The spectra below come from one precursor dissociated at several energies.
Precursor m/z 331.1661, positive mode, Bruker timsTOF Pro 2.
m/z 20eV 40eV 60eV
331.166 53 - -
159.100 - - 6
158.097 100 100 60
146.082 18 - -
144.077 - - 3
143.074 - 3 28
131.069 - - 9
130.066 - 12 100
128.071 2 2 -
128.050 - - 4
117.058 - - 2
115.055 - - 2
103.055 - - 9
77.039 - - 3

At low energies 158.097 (C11H12N+) dominates the spectrum; 130.066 (C9H8N+) does so at high energies.
adduct: [M+H]+
formula: C18H22N2O4
smiles: O=C(Cc1cn(CC)c2ccccc12)N1CCOC(CC(=O)O)C1
